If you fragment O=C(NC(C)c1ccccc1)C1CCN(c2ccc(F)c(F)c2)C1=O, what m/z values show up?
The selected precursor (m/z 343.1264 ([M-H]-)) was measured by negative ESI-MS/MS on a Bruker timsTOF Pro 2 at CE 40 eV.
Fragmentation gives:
MZ <- c(113.0216, 128.0318, 140.0329, 142.0675, 152.0317, 156.0807, 158.0964, 164.0336, 166.0483, 168.0634, 196.0574)
intensity <- c(32, 15, 4, 4, 16, 2, 8, 3, 4, 100, 35)
